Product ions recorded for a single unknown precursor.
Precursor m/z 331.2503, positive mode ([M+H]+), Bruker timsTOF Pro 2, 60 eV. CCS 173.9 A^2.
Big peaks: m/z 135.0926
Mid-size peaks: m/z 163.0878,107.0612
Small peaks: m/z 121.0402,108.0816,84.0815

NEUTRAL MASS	330.2420
FRAGMENTS	163.0878 C9H11N2O+, 135.0926 C8H11N2+, 107.0612 C6H7N2+
FORMULA	C19H30N4O
GROUPS	amide; tertiary amine; piperidine; pyrazole
SMILES	O=C(Cc1cnn2c1CCCC2)N1CCC(N2CCCCC2)CC1
NAME	1-{[1,4'-bipiperidin]-1'-yl}-2-{4H,5H,6H,7H-pyrazolo[1,5-a]pyridin-3-yl}ethan-1-one
